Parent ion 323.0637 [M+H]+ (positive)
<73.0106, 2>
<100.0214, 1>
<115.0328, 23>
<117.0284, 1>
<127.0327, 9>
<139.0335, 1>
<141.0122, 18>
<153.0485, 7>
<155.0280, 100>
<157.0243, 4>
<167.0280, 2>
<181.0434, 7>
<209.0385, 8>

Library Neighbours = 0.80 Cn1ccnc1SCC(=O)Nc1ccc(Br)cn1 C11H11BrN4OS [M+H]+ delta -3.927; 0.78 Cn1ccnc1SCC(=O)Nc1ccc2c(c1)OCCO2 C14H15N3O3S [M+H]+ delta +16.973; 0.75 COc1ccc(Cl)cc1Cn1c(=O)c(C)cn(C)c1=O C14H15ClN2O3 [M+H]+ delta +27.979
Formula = C13H14N4O2S2
Fragments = 209.0385 C9H9N2O2S+; 155.0280 C6H7N2OS+; 141.0122 C5H5N2OS+; 127.0327 C5H7N2S+; 115.0328 C4H7N2S+
Smiles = Cc1cnc(NC(=O)C2CC2C(=O)Nc2ncc(C)s2)s1
Name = (1R,2R)-N1,N2-bis(5-methyl-1,3-thiazol-2-yl)cyclopropane-1,2-dicarboxamide
Instrument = Bruker timsTOF Pro 2
Collision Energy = 40 eV
Ccs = 174.0
